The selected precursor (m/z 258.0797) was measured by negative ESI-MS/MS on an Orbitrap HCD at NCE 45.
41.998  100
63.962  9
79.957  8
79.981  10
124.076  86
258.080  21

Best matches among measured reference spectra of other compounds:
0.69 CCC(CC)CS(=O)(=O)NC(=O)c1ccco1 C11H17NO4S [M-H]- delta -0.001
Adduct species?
[M-H]-
What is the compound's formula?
C11H17NO4S
Characteristic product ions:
41.998 = cyanate
Identify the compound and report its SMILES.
O=C(NS(=O)(=O)C1CCOC1)C1CC1C1CC1
